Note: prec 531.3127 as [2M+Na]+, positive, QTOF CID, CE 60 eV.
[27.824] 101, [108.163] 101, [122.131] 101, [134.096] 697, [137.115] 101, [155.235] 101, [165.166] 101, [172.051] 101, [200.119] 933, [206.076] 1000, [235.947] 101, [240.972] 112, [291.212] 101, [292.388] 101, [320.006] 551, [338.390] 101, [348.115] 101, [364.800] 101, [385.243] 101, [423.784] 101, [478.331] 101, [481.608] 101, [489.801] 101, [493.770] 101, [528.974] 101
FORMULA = C13H22N2O3
FRAGMENTS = 134.096 C9H12N+
SMILES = CC(C)N1CC(C(=O)NCC2CCCO2)CC1=O
